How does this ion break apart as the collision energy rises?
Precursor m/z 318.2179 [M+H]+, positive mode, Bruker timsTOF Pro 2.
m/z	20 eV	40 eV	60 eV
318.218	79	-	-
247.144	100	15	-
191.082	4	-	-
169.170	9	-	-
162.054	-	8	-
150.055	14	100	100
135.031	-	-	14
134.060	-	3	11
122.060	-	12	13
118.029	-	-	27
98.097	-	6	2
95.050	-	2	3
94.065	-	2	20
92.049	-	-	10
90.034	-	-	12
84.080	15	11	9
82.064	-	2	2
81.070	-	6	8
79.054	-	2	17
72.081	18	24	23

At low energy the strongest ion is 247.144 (C14H19N2O2+), but at high energy 150.055 (C8H8NO2+) outgrows it.
Interpreted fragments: 247.144 C14H19N2O2+; 150.055 C8H8NO2+; 135.031 C7H5NO2+; 134.060 C8H8NO+; 122.060 C7H8NO+; 118.029 C7H4NO+; 94.065 C6H8N+; 92.049 C6H6N+
Empirical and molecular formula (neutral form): C18H27N3O2
Can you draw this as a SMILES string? COc1cc(CC(=O)N2CCC(C)(N3CCCC3)CC2)ccn1
